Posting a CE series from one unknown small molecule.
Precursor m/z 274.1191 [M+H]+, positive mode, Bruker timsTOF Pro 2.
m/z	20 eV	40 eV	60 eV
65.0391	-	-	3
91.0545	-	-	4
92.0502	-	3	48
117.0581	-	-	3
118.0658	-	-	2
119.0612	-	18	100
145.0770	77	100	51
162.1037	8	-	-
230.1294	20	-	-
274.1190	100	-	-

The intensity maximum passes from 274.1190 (C14H16N3O3+) at low energy to 119.0612 (C7H7N2+) at high energy.
formula: C14H15N3O3
smiles: Cc1cccn2cc(CNC(=O)C3(C(=O)O)CC3)nc12
